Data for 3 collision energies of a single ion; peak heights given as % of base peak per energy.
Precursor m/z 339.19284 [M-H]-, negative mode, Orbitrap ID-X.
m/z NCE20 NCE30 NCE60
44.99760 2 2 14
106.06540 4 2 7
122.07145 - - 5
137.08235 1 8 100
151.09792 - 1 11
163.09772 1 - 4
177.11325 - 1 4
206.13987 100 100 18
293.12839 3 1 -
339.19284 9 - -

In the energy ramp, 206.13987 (C10H16N5-) starts as the base peak and 137.08235 (C6H9N4-) ends as it.
Fragments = 206.13987 C10H16N5-; 151.09792 C7H11N4-; 137.08235 C6H9N4-
Formula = C18H24N6O
Smiles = Cc1cccc(NC(=O)N2CCN(c3cnnc(N(C)C)c3)CC2)c1
